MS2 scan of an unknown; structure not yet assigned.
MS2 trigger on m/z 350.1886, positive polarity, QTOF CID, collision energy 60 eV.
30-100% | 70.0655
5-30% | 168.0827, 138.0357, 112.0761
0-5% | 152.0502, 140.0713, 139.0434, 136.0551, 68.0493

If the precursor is [M+H]+, then M = 350.1886 - 1.0073 = 349.1813 Da.
Elemental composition C18H24FN3O3 (+3.3 ppm, RDBE 8), picked from 38 formulas within 10 ppm.
Explaining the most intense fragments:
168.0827 C9H11FNO+, loss of C9H14N2O2
138.0357 C7H5FNO+, loss of C11H20N2O2
112.0761 C6H10NO+, loss of C12H15FN2O2
70.0655 C4H8N+, loss of C14H17FN2O3; pyrrolinium (proline/pyrrolidine immonium)
For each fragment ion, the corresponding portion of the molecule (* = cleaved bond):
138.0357 *N(*)c1ccc(F)cc1OC
112.0761 *C1CCCN1C(C)=O
70.0655 *C1CCCN1*
Formula C18H24FN3O3 - structure COc1cc(F)ccc1N1CCN(C(=O)C2CCCN2C(C)=O)CC1.
